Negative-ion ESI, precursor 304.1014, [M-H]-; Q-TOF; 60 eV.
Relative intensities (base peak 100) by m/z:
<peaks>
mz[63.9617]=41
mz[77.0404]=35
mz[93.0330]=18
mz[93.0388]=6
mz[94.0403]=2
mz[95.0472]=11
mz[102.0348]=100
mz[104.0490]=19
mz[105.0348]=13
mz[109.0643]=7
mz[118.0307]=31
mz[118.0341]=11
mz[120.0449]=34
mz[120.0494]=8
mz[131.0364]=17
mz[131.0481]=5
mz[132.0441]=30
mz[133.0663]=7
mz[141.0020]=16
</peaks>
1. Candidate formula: C16H19NO3S
2. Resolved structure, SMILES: c1ccc2c(c1)S(=O)(=O)CCC2NC(=O)C1CC=CCC1
